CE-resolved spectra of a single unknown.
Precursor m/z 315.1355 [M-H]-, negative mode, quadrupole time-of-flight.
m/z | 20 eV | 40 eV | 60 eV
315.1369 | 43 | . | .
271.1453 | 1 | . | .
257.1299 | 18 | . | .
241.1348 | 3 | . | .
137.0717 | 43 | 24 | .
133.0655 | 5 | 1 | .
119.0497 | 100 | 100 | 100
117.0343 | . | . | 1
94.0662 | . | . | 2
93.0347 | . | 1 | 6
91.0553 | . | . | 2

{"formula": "C17H20N2O4", "smiles": "Cc1ccc(C(=O)NC(C)c2ccc(OCC(=O)O)cc2)n1C"}
